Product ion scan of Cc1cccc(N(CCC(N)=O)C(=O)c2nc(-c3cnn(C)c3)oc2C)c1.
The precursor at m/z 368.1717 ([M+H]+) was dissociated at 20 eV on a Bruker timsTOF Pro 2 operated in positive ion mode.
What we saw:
large [above 30% of base peak]: 190.062 / 279.125 / 297.135 / 309.135 / 351.146
medium [5-30%]: 208.073 / 368.172
small [below 5%]: 162.067 / 267.125 / 350.162
Ion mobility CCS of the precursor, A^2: 191.0
